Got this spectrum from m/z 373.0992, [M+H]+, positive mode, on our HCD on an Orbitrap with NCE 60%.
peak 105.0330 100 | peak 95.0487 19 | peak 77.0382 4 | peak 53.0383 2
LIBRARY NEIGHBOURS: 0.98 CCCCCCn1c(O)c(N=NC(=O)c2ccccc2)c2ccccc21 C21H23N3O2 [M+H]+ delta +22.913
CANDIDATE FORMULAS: C15H19ClFN4O2P (+0.3 ppm), C13H16N4O9 (+0.5 ppm), C19H14F2N2O4 (-0.6 ppm), C9H20F3N2O8P (+2.7 ppm), C18H12N8S (+3.7 ppm); 76 CHNOPSFCl formulas within 5 ppm
FORMULA: C19H14F2N2O4
SMILES: O=C(CNC(=O)c1ccccc1)OCc1cc(-c2ccc(F)cc2F)on1
